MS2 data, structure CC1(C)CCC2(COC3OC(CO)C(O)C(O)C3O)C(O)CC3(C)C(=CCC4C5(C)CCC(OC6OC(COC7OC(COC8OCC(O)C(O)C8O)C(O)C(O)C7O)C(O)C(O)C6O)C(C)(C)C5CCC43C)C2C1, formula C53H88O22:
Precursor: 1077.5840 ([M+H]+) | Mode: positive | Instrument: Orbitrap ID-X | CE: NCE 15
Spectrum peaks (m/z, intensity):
+++ (above 30% of base peak): 325.1135	423.3637	295.1029	405.3513	163.0601
++ (5-30%): 259.0822	441.3701
